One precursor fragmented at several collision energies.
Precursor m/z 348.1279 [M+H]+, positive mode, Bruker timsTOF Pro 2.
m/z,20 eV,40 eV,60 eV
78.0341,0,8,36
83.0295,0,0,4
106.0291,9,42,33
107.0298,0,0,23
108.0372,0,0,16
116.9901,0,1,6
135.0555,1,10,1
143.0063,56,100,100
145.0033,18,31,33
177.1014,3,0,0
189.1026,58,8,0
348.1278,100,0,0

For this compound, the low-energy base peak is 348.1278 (C18H20ClFN3O+) and the high-energy base peak is 143.0063 (C7H5ClF+).
Q: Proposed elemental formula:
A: C18H19ClFN3O
Q: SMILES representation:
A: c1(CNC2CCN(C(=O)c3ccncc3)CC2)ccc(Cl)c(F)c1
